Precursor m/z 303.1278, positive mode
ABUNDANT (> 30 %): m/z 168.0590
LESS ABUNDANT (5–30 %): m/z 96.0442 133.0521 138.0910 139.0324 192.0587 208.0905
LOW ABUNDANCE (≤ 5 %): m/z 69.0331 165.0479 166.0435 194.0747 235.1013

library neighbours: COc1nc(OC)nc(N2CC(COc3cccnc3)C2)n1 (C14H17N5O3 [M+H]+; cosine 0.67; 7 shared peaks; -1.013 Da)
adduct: [M+H]+
neutral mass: 302.1201
formula: C15H18N4OS
rdbe: 9
groups: thioether, pyridine, pyrimidine
smiles: CSc1nc(C)cc(N2CC(COc3cccnc3)C2)n1
name: 4-methyl-2-(methylsulfanyl)-6-{3-[(pyridin-3-yloxy)methyl]azetidin-1-yl}pyrimidine
instrument: Orbitrap ID-X
collision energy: 60% (normalized)
